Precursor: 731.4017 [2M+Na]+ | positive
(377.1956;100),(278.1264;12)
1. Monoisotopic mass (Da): 354.2056
2. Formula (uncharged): C20H26N4O2
3. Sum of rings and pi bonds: 10
4. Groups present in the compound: amide, urea, benzene ring, pyridine, piperidine
5. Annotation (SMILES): CC(C)(C)NC(=O)N1CCC(NC(=O)c2nccc3ccccc23)CC1
6. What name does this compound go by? N-[1-(tert-butylcarbamoyl)piperidin-4-yl]isoquinoline-1-carboxamide
7. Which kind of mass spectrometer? Bruker timsTOF Pro 2
8. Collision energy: 20/40/60 eV combined
9. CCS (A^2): 261.5
